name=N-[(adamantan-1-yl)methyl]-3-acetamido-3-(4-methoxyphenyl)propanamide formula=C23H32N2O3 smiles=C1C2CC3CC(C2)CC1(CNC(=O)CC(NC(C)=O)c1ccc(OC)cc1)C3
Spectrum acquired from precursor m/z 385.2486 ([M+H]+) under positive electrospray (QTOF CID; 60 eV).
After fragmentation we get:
| m/z | rel. int. |
|---|---|
| 77.040 | 14 |
| 79.055 | 19 |
| 91.055 | 13 |
| 93.071 | 25 |
| 103.055 | 18 |
| 105.071 | 56 |
| 107.087 | 22 |
| 120.058 | 34 |
| 121.102 | 10 |
| 135.081 | 93 |
| 136.079 | 21 |
| 149.133 | 100 |
CCS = 203.8
